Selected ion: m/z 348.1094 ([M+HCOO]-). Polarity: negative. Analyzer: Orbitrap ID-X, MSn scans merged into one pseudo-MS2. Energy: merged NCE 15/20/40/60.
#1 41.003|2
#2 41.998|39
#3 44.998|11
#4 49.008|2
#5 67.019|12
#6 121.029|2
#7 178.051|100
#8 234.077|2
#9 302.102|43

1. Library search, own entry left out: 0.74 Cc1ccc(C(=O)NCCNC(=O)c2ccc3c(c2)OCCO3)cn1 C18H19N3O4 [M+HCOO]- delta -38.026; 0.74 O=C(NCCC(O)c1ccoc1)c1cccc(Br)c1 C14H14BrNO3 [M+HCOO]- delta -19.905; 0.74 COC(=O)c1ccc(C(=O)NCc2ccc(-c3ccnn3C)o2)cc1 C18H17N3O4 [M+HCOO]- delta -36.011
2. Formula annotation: C16H17NO5
3. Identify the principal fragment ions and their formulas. 302.102 C16H16NO5-, 178.051 C9H8NO3-, 41.998 CNO-
4. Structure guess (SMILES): COC(=O)c1ccc(C(=O)NCCC(O)c2ccco2)cc1
